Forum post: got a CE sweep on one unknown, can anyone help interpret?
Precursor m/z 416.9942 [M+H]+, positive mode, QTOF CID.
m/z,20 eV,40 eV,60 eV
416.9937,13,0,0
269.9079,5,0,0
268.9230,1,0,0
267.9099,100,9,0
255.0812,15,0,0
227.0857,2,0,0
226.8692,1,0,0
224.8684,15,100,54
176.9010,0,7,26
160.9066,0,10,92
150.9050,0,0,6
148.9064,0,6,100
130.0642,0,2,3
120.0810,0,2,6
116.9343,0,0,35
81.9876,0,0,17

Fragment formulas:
267.9099 C6H7BrNO2S2+; 255.0812 C11H15N2O3S+; 224.8684 C4H2BrO2S2+; 160.9066 C4H2BrS+; 81.9876 C4H2S+
What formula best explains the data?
C15H17BrN2O3S2
Structural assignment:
CCc1ccccc1NC(=O)CN(C)S(=O)(=O)c1ccc(Br)s1
